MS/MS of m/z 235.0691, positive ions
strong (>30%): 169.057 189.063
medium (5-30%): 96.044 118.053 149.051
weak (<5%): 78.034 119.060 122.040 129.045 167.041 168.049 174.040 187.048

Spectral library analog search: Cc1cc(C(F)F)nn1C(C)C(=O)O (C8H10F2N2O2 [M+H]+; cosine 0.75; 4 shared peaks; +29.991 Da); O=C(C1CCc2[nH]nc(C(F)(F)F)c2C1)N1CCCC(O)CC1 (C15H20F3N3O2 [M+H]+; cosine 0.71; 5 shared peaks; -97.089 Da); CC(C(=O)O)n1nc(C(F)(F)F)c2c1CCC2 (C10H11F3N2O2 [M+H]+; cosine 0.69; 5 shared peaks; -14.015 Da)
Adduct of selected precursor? [M+H]+
Determine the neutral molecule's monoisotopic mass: 234.0616
Formula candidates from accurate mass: C9H9F3N2O2 (+0.9 ppm), C11H13ClF2O (-2.0 ppm), C7H14N4OS2 (+3.9 ppm), C6H10F4N2O3 (-4.0 ppm); 8 CHNOPSFCl formulas within 5 ppm
Which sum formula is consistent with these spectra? C9H9F3N2O2
Formula, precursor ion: C9H10F3N2O2+
Which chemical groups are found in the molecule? carboxylic acid, imidazole, trifluoromethyl
Propose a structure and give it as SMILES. O=C(O)C1CCCn2cc(C(F)(F)F)nc21
MS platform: Orbitrap ID-X
Collision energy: NCE 60%
